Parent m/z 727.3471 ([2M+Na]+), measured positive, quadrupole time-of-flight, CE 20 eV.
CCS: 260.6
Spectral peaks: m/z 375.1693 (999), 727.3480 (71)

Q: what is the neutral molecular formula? C21H24N2O3
Deduce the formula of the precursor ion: C42H48N4NaO6+
